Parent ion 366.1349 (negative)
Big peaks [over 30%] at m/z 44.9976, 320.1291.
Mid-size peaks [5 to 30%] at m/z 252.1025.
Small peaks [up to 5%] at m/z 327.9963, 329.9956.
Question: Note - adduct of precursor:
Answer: [M+HCOO]-
Question: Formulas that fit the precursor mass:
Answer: C11H21FN5O3P (+0.3 ppm), C20H19NO3 (+0.6 ppm), C7H22Cl2FN9 (+2.4 ppm); 20 CHNOPSFCl formulas within 5 ppm
Question: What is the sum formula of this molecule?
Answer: C20H19NO3
Question: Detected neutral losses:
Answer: CH2O2 (formic acid from the adduct) to 320.1291
Question: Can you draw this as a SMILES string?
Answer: CC(O)(CNC(=O)c1ccc(-c2ccccc2)cc1)c1ccco1
Question: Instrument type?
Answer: Orbitrap ID-X
Question: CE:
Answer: 15% (normalized)
